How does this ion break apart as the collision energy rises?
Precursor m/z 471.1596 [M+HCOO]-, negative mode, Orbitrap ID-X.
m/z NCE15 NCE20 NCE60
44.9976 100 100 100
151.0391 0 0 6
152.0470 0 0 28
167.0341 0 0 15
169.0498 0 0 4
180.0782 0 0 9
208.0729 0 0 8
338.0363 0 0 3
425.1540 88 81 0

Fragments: 425.1540 C23H25N2O4S-
Formula: C23H26N2O4S
Smiles: C(C)Oc1c(OCC)cc(C(=O)NCc2cncc(-c3ccsc3)c2)cc1OCC
